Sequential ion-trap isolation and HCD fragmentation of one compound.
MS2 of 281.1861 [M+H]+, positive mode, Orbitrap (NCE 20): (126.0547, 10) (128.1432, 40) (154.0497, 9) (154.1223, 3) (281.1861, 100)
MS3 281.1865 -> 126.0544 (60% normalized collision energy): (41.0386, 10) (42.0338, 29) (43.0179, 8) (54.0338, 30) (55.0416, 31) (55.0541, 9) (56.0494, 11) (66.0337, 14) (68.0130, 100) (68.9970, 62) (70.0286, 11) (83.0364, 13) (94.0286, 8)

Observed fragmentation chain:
C15H25N2O3+ -(C9H17NO)-> C6H8NO2+
FORMULA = C15H24N2O3
SMILES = CCC1CCCN(C(=O)CCc2cc(OC)no2)CC1
